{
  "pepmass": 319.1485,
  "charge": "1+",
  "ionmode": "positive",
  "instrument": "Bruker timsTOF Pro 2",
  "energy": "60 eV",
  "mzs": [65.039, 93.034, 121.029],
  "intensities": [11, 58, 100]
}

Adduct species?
[M+H]+
Give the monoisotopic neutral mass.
318.1402
Parent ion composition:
C17H23N2O2S+
Peak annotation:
121.029 C7H5O2+; 93.034 C6H5O+; 65.039 C5H5+
Ion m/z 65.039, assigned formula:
C5H5+
If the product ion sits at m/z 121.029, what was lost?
C10H18N2S
Which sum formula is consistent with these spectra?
C17H22N2O2S
What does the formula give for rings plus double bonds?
8
Q: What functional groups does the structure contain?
amide; benzene ring; thiazole
Name:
N-[2-(2-methyl-1,3-thiazol-4-yl)ethyl]-4-(2-methylpropoxy)benzamide
Canonical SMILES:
Cc1nc(CCNC(=O)c2ccc(OCC(C)C)cc2)cs1
